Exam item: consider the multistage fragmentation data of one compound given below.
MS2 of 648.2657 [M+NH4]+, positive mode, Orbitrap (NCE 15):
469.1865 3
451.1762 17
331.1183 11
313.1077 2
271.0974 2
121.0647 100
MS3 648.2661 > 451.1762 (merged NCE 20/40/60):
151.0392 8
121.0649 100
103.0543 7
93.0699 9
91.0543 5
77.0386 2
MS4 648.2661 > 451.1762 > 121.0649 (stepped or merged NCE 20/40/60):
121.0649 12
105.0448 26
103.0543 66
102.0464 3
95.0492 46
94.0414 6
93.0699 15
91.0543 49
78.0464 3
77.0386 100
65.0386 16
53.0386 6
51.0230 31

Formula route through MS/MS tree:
C32H42NO13+ -(C6H15NO6)-> C26H27O7+ -(C18H18O6)-> C8H9O+
What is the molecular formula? C32H38O13. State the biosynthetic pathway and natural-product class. Terpenoids > Monoterpenoids > Secoiridoid monoterpenoids. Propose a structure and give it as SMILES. CC=C1C(OC2OC(CO)C(O)C(O)C2O)OC=C(C(=O)OCCc2ccc(O)cc2)C1CC(=O)OCCc1ccc(O)cc1. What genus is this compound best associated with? Fraxinus.
